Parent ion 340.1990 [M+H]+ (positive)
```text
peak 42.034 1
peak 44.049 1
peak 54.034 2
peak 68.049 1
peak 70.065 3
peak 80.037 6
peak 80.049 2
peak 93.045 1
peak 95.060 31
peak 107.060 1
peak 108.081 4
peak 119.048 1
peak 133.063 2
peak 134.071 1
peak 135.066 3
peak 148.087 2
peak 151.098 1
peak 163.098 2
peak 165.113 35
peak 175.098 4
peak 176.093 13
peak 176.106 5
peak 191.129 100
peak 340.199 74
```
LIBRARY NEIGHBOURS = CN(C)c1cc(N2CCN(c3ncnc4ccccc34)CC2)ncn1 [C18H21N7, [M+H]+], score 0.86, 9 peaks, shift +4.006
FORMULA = C16H21N9
FRAGMENTS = 191.129 C10H15N4+, 176.093 C8H10N5+, 165.113 C8H13N4+
RDBE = 11
SMILES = Cc1nnc2ccc(N3CCN(c4cc(N(C)C)ncn4)CC3)nn12
INSTRUMENT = Orbitrap ID-X, MSn scans merged into one pseudo-MS2
COLLISION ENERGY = NCE 20/40/45/60 merged
